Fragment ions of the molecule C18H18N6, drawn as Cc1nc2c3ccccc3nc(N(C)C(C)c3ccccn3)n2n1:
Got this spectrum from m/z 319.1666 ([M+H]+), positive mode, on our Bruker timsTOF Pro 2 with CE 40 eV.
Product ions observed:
78.035:11[C5H4N+] 106.066:100[C7H8N+] 118.053:4[C7H6N2+] 131.061:7 158.071:10 173.083:5 199.086:3[C10H9N5+] 214.109:87[C11H12N5+]
